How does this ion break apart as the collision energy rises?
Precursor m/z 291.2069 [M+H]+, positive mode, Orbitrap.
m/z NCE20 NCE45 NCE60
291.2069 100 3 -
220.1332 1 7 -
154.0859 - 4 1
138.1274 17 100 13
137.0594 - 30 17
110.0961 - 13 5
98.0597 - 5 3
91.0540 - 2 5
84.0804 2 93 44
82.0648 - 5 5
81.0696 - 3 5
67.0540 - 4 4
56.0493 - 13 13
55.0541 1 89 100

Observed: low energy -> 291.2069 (C17H27N2O2+) base peak; high energy -> 55.0541 (C4H7+) base peak.
What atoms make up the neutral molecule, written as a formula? C17H26N2O2. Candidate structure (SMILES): c1coc(C(=O)NC2CCN(CC3CC3)CC2)c1C(C)C.
